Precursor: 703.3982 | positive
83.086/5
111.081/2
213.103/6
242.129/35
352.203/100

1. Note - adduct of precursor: [2M+H]+
2. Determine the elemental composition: C21H25N3O2
3. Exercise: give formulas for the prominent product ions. 352.203 C21H26N3O2+, 242.129 C14H16N3O+, 213.103 C13H13N2O+, 83.086 C6H11+
4. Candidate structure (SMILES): O=C(C1CCCCC1)N1CC(c2nc(-c3ccc4c(c3)CCC4)no2)C1
5. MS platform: Bruker timsTOF Pro 2
6. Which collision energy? 40 eV
7. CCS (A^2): 273.1
